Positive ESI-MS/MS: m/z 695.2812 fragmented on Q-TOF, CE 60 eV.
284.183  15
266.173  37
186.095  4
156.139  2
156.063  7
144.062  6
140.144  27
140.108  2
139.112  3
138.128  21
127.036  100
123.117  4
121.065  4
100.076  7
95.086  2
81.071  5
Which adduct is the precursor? [2M+H]+. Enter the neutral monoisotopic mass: 347.1367. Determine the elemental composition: C16H23F2NO3S. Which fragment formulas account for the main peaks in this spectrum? 140.144 C9H18N+; 138.128 C9H16N+; 123.117 C9H15+; 100.076 C5H10NO+; 81.071 C6H9+. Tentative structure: O=S(=O)(Cc1c(F)cccc1F)NCC1(CCO)CCCCC1.
